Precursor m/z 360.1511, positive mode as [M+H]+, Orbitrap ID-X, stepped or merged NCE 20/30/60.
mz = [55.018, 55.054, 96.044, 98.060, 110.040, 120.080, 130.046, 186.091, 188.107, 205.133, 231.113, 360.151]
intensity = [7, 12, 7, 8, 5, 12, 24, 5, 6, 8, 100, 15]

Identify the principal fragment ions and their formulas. 231.113 C13H15N2O2+; 205.133 C12H17N2O+; 130.046 C6H6F2N+; 120.080 C8H10N+; 98.060 C5H8NO+; 96.044 C5H6NO+; 55.054 C4H7+; 55.018 C3H3O+. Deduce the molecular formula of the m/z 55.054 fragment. C4H7+. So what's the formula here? C19H19F2N3O2. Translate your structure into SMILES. Cc1ccc(N2CC(CNC(=O)Nc3c(F)cccc3F)CC2=O)cc1.
